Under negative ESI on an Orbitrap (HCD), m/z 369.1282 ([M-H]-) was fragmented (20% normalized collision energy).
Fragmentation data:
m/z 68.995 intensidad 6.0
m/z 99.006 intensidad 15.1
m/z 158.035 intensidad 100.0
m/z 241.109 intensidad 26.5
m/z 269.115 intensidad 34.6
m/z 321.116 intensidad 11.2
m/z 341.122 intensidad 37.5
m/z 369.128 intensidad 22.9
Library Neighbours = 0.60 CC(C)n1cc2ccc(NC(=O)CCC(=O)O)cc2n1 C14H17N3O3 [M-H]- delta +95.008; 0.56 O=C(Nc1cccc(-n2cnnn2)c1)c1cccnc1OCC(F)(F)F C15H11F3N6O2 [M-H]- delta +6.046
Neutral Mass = 370.1365
Formula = C15H17F3N6O2
Smiles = O=C(Nc1ccc(-n2cnnn2)cc1)N1CCCC(OCC(F)(F)F)C1
